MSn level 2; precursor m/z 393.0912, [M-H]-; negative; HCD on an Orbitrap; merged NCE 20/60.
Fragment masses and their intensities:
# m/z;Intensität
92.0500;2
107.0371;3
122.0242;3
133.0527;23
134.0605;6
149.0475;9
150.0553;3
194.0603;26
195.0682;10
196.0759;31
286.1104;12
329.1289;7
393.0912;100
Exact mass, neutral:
394.0987
Formula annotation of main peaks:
196.0759 C13H10NO-, 194.0603 C13H8NO-, 133.0527 C8H7NO-
Which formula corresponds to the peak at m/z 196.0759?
C13H10NO-
Molecular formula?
C21H18N2O4S
Q: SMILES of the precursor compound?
CC(=O)Nc1ccc(S(=O)(=O)Nc2ccc(C(=O)c3ccccc3)cc2)cc1
